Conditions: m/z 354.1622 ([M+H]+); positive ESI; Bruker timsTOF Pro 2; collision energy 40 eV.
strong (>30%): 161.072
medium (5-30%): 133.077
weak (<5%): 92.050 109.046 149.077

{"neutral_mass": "353.1540", "candidate_formulas": "C21H24NO2P (+1.3 ppm), C18H25FNO3P (-1.9 ppm), C20H20FN3O2 (+2.7 ppm), C17H24FN3O2S (-6.8 ppm); 53 CHNOPSFCl formulas within 10 ppm", "formula": "C20H20FN3O2", "rdbe": "12", "smiles": "Cn1c(=O)n(CC(=O)N2CCCC2c2cccc(F)c2)c2ccccc21"}
